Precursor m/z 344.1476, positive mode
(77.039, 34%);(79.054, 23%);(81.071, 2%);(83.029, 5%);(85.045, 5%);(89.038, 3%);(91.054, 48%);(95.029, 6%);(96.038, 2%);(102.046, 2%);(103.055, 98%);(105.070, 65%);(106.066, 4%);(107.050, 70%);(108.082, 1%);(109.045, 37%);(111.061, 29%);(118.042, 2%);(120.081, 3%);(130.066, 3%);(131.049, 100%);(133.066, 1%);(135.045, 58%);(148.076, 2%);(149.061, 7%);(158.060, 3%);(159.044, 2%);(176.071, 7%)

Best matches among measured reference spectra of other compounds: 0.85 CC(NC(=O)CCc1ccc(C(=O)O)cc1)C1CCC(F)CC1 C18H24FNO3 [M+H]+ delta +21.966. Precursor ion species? [M+H]+. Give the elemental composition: C17H20F3NO3. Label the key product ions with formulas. 135.045 C8H7O2+, 131.049 C9H7O+, 107.050 C7H7O+, 105.070 C8H9+, 103.055 C8H7+. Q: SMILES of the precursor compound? O=C(CCc1ccc(C(=O)O)cc1)NC1CCCC(C(F)(F)F)C1. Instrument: Bruker timsTOF Pro 2. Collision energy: 60 eV. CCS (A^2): 181.4.
